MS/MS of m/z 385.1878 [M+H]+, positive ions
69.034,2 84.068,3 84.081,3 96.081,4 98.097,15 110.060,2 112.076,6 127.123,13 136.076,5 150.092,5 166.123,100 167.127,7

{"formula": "C20H24N4O4", "fragments": "166.123 C10H16NO+; 150.092 C9H12NO+; 136.076 C8H10NO+; 127.123 C7H15N2+; 112.076 C6H10NO+; 98.097 C6H12N+; 96.081 C6H10N+", "smiles": "C1N(C(=O)C2CC2)CCN(Cc2nc(-c3ccc4c(c3)OCO4)no2)C1(C)C", "instrument": "Bruker timsTOF Pro 2", "collision_energy": "60 eV", "ccs": "199.9"}
